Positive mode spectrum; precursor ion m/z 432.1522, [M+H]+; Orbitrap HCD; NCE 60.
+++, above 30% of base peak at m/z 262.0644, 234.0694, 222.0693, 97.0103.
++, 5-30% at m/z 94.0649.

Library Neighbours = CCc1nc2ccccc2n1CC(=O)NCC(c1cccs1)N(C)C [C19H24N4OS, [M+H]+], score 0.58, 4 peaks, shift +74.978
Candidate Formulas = C20H25N5O2S2 (-0.1 ppm), C18H19F2N9S (-0.7 ppm), C15H28F2N3O5PS (-1.4 ppm), C15H29NO11S (-2.8 ppm), C13H22N9O6P (+4.3 ppm); 93 CHNOPSFCl formulas within 5 ppm
Formula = C20H25N5O2S2
Precursor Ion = C20H26N5O2S2+
Smiles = O=C(CSc1ccc(N2CCCC(C(=O)NC3CC3)C2)nn1)NCc1cccs1
Name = N-CYCLOPROPYL-1-{6-[({[(THIOPHEN-2-YL)METHYL]CARBAMOYL}METHYL)SULFANYL]PYRIDAZIN-3-YL}PIPERIDINE-3-CARBOXAMIDE
